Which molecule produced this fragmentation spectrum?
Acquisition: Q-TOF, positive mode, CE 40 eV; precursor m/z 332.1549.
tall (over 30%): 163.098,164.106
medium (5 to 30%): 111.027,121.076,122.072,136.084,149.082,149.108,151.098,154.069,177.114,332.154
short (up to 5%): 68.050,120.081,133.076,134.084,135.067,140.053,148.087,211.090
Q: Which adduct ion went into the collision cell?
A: [M+H]+
Q: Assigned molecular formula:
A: C16H21N5OS
Q: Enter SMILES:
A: O=C(CN1CCn2c(nnc2C2CC2)C1)NCCc1ccsc1
